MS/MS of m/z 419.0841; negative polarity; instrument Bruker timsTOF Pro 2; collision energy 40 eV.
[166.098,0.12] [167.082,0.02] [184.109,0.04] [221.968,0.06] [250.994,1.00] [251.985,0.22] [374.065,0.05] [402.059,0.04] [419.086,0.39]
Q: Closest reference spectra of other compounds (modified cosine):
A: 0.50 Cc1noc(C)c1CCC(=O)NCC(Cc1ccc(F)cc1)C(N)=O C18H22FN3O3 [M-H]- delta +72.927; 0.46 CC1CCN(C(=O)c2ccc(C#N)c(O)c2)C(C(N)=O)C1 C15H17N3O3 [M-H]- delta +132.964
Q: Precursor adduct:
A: [M-H]-
Q: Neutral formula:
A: C17H21BrN6O2
Q: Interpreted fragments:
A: 402.059 C17H17BrN5O2-; 374.065 C16H17BrN5O-; 250.994 C9H8BrN4-; 221.968 C8H5BrN3-; 166.098 C8H12N3O-
Q: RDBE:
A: 10
Q: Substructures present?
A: amide, tertiary amine, benzene ring, piperidine, aryl bromide
Q: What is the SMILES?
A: NC(=O)C1CCN(CC(=O)NCc2nc(-c3ccc(Br)cc3)n[nH]2)CC1
